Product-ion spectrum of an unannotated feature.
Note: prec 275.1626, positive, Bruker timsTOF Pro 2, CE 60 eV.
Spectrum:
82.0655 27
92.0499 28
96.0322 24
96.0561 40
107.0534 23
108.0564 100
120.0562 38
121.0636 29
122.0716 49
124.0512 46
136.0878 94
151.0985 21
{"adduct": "[M+H]+", "neutral_mass": "274.1542", "formula": "C13H18N6O", "rdbe": "8", "groups": "aniline nitrogen, piperidine, pyrimidine", "smiles": "CCOc1cc(N2CCC(c3nnc[nH]3)CC2)ncn1"}
